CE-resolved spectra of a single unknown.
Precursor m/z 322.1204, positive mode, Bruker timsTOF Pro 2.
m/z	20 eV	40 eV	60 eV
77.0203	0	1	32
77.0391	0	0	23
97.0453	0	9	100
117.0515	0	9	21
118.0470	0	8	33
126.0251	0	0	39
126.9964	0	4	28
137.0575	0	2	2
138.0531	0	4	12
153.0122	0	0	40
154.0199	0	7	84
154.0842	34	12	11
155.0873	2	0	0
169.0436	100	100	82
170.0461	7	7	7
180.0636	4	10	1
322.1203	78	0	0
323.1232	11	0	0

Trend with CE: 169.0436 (C7H9N2OS+) dominant early, 97.0453 (C6H6F+) dominant late.
Adduct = [M+H]+
Fragments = 169.0436 C7H9N2OS+; 154.0842 C6H11F3N+; 153.0122 C6H5N2OS+; 138.0531 C5H7F3N+; 126.9964 C4H3N2OS+; 118.0470 C5H6F2N+; 117.0515 C6H7F2+; 97.0453 C6H6F+
Formula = C13H18F3N3OS
Smiles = CC(C)c1cnc(NC(=O)N2CCC(C(F)(F)F)CC2)s1
Name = N-[5-(propan-2-yl)-1,3-thiazol-2-yl]-4-(trifluoromethyl)piperidine-1-carboxamide
